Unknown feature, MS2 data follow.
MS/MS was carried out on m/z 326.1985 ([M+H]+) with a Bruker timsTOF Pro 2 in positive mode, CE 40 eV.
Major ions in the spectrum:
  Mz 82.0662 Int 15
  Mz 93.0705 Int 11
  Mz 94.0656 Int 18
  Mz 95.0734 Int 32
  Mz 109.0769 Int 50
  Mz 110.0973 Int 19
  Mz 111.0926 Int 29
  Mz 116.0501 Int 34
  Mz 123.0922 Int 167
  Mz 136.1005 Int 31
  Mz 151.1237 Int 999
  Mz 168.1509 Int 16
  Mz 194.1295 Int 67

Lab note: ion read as [M+H]+, so M = 326.1985 - 1.0073 = 325.1912 Da.
Mass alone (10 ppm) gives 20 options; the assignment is C18H23N5O, error +3.0 ppm, RDBE 10.
Peak-by-peak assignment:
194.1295 C10H16N3O+, loss of C8H8N2
151.1237 C9H15N2+, loss of C9H9N3O
136.1005 C8H12N2+, loss of C10H12N3O
123.0922 C7H11N2+, loss of C11H13N3O
116.0501 C8H6N+, loss of C10H18N4O
109.0769 C6H9N2+, loss of C12H15N3O
Substructures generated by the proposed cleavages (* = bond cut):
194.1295 *C(=O)NC(C)Cc1c(C)nn(C)c1C
151.1237 *C(C)Cc1c(C)nn(C)c1C
123.0922 *Cc1c(C)nn(C)c1C
116.0501 *Cc1cccc(C#N)c1
This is 1-[(3-cyanophenyl)methyl]-3-[1-(1,3,5-trimethyl-1H-pyrazol-4-yl)propan-2-yl]urea (C18H23N5O): Cc1nn(C)c(C)c1CC(C)NC(=O)NCc1cccc(C#N)c1
